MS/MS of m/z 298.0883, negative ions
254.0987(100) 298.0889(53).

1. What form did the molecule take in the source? [M-H]-
2. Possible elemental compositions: C17H14FNO3 (-0.7 ppm), C13H13N7S (+0.9 ppm), C12H15ClFN5O (+2.2 ppm), C14H15F2NO4 (-4.5 ppm), C9H15F2N3O6 (+9.0 ppm); 41 CHNOPSFCl formulas within 10 ppm
3. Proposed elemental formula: C17H14FNO3
4. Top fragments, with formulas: 254.0987 C16H13FNO-
5. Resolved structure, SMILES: O=C(O)c1ccc2c(c1)CN(C(=O)c1cccc(F)c1)CC2
6. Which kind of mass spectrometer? Bruker timsTOF Pro 2
7. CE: 20 eV
8. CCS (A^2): 186.8
